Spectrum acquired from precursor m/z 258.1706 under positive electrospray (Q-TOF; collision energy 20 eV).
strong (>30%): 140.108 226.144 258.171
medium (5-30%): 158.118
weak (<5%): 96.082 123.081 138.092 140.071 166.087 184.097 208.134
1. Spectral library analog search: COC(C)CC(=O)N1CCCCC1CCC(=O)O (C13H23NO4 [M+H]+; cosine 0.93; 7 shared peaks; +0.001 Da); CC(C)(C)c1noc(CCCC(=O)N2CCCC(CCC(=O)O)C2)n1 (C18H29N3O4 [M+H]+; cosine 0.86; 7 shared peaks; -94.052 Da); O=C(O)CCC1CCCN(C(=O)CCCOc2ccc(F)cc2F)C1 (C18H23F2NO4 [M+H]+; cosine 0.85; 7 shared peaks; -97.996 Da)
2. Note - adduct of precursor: [M+H]+
3. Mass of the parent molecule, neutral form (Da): 257.1627
4. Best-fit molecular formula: C13H23NO4
5. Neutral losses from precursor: CH4O (methanol) to 226.144
6. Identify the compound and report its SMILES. COC(C)CC(=O)N1CCCC(CCC(=O)O)C1
